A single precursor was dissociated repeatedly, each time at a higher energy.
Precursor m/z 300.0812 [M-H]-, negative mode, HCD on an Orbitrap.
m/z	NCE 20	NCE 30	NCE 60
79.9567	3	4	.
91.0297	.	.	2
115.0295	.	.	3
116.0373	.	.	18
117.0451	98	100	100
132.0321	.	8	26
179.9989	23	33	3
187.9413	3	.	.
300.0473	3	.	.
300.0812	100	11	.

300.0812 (C15H14N3O2S-) dominates at low energy and 117.0451 (C7H5N2-) at high energy.
Label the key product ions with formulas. 179.9989 C7H4N2O2S-, 117.0451 C7H5N2-, 116.0373 C7H4N2-. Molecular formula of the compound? C15H15N3O2S. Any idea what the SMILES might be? Cc1ccc(C)c(NS(=O)(=O)c2c[nH]c3ncccc23)c1.
